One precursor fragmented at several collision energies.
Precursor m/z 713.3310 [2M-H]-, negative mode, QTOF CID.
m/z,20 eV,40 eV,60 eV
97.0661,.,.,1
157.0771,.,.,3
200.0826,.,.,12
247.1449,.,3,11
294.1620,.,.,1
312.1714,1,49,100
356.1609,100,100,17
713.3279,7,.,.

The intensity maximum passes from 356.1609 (C19H22N3O4-) at low energy to 312.1714 (C18H22N3O2-) at high energy.
Molecular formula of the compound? C19H23N3O4
Output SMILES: Cc1c(C(=O)O)cnn1-c1ccc(C(=O)NCC2CCCCC2O)cc1
